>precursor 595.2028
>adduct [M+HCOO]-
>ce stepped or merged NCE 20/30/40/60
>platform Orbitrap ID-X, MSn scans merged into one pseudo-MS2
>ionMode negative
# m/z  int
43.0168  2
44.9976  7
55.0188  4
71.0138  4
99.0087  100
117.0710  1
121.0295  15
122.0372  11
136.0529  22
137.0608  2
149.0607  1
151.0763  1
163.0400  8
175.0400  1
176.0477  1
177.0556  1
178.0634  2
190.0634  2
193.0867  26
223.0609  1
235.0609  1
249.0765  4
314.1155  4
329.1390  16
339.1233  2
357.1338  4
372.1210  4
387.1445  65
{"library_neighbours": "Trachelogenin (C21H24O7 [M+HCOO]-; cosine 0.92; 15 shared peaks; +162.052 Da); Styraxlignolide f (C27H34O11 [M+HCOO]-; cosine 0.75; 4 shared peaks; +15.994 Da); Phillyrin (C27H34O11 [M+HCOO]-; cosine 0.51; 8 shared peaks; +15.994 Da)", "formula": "C27H34O12", "fragments": "387.1445 C21H23O7-, 329.1390 C19H21O5-, 193.0867 C11H13O3-, 163.0400 C9H7O3-, 136.0529 C8H8O2-, 122.0372 C7H6O2-, 121.0295 C7H5O2-, 99.0087 C4H3O3-", "np_class": "Shikimates and Phenylpropanoids; Lignans", "groups": "lactone; alcohol; methoxy; glycoside; benzene ring", "name": "Tracheloside", "smiles": "COc1ccc(CC2COC(=O)C2(O)Cc2ccc(OC3OC(CO)C(O)C(O)C3O)c(OC)c2)cc1OC", "reported_from": "Trachelospermum asiaticum, Carthamus tinctorius and 3 more"}
